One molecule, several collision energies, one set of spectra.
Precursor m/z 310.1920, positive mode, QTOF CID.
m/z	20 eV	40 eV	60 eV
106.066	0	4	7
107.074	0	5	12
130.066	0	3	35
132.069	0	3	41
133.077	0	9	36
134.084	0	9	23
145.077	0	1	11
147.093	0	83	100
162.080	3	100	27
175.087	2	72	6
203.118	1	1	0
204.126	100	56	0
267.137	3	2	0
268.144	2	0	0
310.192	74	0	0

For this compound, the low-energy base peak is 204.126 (C12H16N2O+) and the high-energy base peak is 147.093 (C9H11N2+).
{"adduct": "[M+H]+", "fragments": "204.126 C12H16N2O+, 175.087 C10H11N2O+, 162.080 C9H10N2O+, 147.093 C9H11N2+, 145.077 C9H9N2+, 134.084 C8H10N2+, 133.077 C8H9N2+, 132.069 C8H8N2+", "formula": "C19H23N3O", "smiles": "CCCN1C(=O)CCc2cc(NCc3ccc(C)cn3)ccc21"}
